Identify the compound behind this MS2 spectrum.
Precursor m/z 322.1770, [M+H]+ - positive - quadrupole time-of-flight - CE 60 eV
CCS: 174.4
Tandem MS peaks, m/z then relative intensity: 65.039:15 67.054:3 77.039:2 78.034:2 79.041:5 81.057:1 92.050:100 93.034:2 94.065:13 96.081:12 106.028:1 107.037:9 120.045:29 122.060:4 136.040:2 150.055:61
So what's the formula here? C16H23N3O4. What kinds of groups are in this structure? amide, alcohol, methoxy, pyridine, piperidine. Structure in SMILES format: CNC(=O)CC1(O)CCCN(C(=O)c2ccc(C)nc2OC)C1.
